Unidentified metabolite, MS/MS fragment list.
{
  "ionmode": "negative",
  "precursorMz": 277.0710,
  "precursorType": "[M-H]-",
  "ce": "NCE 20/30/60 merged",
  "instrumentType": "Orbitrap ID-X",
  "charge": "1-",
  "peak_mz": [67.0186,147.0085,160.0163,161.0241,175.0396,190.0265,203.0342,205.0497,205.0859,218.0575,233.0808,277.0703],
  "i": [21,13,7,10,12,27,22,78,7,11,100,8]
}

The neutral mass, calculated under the [M-H]- assumption, is 277.0710 + 1.0073 = 278.0783 Da.
16 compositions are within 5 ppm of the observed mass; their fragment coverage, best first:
C6H17F2N4O2PS +1.7 ppm, 100%
C14H14O6 -2.7 ppm, 100%
C8H15N4O5P +1.0 ppm, 96%
C9H15ClN4O4 +0.3 ppm, 93%
C12H16F2O3S -2.0 ppm, 86%
Parsimony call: C14H14O6 (-2.7 ppm, RDBE 8) beats C6H17F2N4O2PS, which covers the fragments equally but needs more heteroatom kinds.
Sub-formulas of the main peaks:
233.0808 C13H13O4-, loss of carbon dioxide (CO2)
205.0497 C11H9O4-, loss of C3H4O2
203.0342 C11H7O4-, loss of C3H6O2
190.0265 C10H6O4-, loss of C4H7O2
175.0396 C10H7O3-, loss of C4H6O3
Match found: C14H14O6 / COc1cc(OC)c2c(=O)cc(CCC(=O)O)oc2c1
